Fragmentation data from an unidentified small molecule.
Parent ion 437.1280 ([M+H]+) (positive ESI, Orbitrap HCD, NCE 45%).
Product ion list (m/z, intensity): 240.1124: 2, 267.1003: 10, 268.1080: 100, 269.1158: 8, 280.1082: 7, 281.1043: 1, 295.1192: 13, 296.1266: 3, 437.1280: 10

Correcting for [M+H]+, the parent compound comes out at 437.1280 - 1.0073 = 436.1207 Da.
Accurate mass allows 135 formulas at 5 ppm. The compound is C22H20N4O4S (+0.5 ppm, 15 rings plus double bonds).
My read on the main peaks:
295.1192 C16H15N4O2+, loss of C6H6O2S
280.1082 C16H14N3O2+, loss of C6H7NO2S
268.1080 C15H14N3O2+, loss of C7H7NO2S
Interpreted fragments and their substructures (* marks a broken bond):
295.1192 *N1CCc2nc3cc(-c4ccc(OC)cc4)[nH]n3c(=O)c2C1
280.1082 *CCc1nc2cc(-c3ccc(OC)cc3)[nH]n2c(=O)c1C*
Compound: COc1ccc(-c2cc3nc4c(c(=O)n3[nH]2)CN(S(=O)(=O)c2ccccc2)CC4)cc1; Formula: C22H20N4O4S
